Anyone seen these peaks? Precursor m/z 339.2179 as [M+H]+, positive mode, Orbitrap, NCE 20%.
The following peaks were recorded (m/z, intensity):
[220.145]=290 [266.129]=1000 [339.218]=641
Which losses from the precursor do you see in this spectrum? C4H11N (diethylamine) to 266.129
What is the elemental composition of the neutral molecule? C20H26N4O
SMILES: CCN(CC)C(=O)c1cccnc1N1CCNC(c2ccccc2)C1
Can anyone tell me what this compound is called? N,N-DIETHYL-2-(3-PHENYLPIPERAZIN-1-YL)PYRIDINE-3-CARBOXAMIDE
